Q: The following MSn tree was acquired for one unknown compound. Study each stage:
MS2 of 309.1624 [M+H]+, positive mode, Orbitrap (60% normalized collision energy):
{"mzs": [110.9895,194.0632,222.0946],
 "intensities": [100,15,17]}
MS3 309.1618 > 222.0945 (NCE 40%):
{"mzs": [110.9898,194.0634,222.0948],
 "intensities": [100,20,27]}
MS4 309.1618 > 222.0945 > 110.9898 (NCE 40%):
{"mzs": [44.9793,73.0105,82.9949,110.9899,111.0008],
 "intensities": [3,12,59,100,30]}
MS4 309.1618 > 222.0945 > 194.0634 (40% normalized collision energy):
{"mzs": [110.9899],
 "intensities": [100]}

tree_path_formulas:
C16H25N2O2S+ -(C4H9NO)-> C12H16NOS+ -(C7H13N)-> C5H3OS+
C16H25N2O2S+ -(C4H9NO)-> C12H16NOS+ -(C2H4)-> C10H12NOS+
Q: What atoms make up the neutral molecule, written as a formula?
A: C16H24N2O2S
Q: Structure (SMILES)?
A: O=C(c1ccsc1)N1CCCCC1CCN1CCOCC1
Q: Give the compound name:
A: 4-{2-[1-(THIOPHENE-3-CARBONYL)PIPERIDIN-2-YL]ETHYL}MORPHOLINE
